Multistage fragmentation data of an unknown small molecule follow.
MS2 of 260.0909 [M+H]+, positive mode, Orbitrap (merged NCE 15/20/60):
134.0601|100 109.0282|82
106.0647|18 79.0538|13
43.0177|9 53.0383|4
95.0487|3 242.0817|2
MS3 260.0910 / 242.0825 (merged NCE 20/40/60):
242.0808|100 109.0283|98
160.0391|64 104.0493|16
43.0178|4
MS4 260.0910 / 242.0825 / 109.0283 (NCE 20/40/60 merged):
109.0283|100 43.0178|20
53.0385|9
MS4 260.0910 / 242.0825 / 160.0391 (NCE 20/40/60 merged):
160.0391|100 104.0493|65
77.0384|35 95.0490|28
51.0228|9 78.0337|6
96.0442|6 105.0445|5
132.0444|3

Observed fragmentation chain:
C14H14NO4+, minus H2O gives C14H12NO3+, minus C8H7NO gives C6H5O2+
C14H14NO4+, minus H2O gives C14H12NO3+, minus C5H6O gives C9H6NO2+
What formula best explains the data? C14H13NO4. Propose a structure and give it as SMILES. Cc1cccc(C(=O)O)c1NC(=O)c1ccoc1C.
